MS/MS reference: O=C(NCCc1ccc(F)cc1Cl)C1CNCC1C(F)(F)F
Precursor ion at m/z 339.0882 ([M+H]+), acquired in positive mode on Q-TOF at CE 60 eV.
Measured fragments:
Faint at m/z 71.030.
Moderate at m/z 68.050; 75.023; 91.036; 116.031; 118.047; 129.045; 136.038; 139.012; 166.047.
Intense at m/z 89.020; 98.040; 101.039; 102.046; 109.026; 121.045; 137.019; 138.053; 157.022.
Collision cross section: 168.2
